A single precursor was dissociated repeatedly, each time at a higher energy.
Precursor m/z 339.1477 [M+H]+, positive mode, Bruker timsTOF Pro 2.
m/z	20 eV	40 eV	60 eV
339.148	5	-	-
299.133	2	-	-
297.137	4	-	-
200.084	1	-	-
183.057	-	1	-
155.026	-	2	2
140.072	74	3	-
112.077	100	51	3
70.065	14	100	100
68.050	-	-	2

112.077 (C6H10NO+) rules the low-energy spectrum, and 70.065 (C4H8N+) rules the high-energy one.
- Major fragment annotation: 140.072 C7H10NO2+; 112.077 C6H10NO+; 70.065 C4H8N+
- Suggest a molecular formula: C17H23ClN2O3
- Proposed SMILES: CCOc1ccc(Cl)cc1CCNC(=O)C1CCCN1C(C)=O
